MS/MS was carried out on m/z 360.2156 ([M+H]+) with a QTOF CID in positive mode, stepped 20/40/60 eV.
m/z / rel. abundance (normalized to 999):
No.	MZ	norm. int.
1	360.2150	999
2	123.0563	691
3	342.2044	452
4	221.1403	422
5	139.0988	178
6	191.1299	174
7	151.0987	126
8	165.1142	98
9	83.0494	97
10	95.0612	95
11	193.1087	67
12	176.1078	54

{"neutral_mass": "359.2070", "precursor_ion": "C17H26N7O2+", "fragments": "342.2044 C17H24N7O+, 221.1403 C11H17N4O+, 191.1299 C10H15N4+, 165.1142 C8H13N4+, 151.0987 C7H11N4+, 139.0988 C6H11N4+, 123.0563 C6H7N2O+, 83.0494 C5H7O+", "neutral_losses": "H2O (water) to 342.2044", "formula": "C17H25N7O2", "rdbe": "9", "groups": "amide; aniline nitrogen; pyrazole; pyrimidine", "smiles": "Cc1cn(C)nc1C(=O)NC1CCOCC1Nc1cc(N(C)C)ncn1", "name": "N-[(3S,4S)-3-{[6-(dimethylamino)pyrimidin-4-yl]amino}oxan-4-yl]-1,4-dimethyl-1H-pyrazole-3-carboxamide"}
